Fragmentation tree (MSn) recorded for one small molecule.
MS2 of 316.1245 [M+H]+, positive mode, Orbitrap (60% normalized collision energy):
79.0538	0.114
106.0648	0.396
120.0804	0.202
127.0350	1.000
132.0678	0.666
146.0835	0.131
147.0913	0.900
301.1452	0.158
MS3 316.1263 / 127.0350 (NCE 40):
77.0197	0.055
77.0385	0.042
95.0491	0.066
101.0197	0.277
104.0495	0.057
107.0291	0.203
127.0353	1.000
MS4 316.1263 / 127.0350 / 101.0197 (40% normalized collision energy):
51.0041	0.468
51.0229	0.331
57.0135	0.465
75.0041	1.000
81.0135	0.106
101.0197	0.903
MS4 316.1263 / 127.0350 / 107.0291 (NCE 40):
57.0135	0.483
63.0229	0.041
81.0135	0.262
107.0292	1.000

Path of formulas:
C17H16F2N3O+, minus C10H11N3O gives C7H5F2+, minus C2H2 gives C5H3F2+
C17H16F2N3O+, minus C10H11N3O gives C7H5F2+, minus FH gives C7H4F+
- what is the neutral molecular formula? C17H15F2N3O
- Any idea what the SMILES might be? Cn1cc(NC(=O)NCc2c(F)cccc2F)c2ccccc21
